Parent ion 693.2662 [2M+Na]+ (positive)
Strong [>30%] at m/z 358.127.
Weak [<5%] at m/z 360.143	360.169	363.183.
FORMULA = C18H17N5O2
FRAGMENTS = 358.127 C18H17N5NaO2+
RDBE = 13
INSTRUMENT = Bruker timsTOF Pro 2
COLLISION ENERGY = 40 eV
CCS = 271.0
